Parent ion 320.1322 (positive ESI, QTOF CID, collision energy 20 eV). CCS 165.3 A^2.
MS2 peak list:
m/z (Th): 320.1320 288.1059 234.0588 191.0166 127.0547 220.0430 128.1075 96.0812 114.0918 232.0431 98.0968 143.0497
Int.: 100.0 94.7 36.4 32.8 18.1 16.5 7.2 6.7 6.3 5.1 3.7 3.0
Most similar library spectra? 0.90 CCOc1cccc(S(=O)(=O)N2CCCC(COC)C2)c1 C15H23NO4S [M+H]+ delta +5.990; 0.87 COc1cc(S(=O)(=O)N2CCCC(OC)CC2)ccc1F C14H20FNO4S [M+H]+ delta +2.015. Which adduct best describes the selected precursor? [M+H]+. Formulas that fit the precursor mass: C17H21NO3S (+2.2 ppm), C10H15F6N5 (+5.5 ppm), C9H20ClF2N5O3 (+8.3 ppm); 42 CHNOPSFCl formulas within 10 ppm. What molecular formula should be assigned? C17H21NO3S. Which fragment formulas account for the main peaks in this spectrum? 288.1059 C16H18NO2S+, 234.0588 C12H12NO2S+, 220.0430 C11H10NO2S+, 191.0166 C10H7O2S+, 128.1075 C7H14NO+, 127.0547 C10H7+, 114.0918 C6H12NO+, 96.0812 C6H10N+. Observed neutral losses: CH4O (methanol) to 288.1059. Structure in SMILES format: c1cccc2c(S(=O)(=O)N3CCCC(COC)C3)cccc12.
